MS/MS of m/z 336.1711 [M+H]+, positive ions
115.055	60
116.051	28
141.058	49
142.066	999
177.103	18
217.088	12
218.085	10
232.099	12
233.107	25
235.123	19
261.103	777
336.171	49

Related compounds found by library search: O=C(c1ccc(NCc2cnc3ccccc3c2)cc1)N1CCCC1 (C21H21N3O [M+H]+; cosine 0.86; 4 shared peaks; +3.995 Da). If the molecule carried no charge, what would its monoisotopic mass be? 335.1634. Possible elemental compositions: C20H21N3O2 (+1.3 ppm), C14H23F2N3O4 (-5.5 ppm), C15H27FNO4P (-7.0 ppm); 37 CHNOPSFCl formulas within 10 ppm. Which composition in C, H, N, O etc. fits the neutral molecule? C20H21N3O2. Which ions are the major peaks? 261.103 C17H13N2O+; 142.066 C10H8N+; 141.058 C10H7N+. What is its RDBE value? 12. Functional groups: amide; alcohol; aniline nitrogen; benzene ring; pyridine. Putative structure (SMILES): CC(CO)NC(=O)c1ccc(NCc2cccc3cccnc23)cc1. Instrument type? Bruker timsTOF Pro 2. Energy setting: 20/40/60 eV combined. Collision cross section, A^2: 189.3.
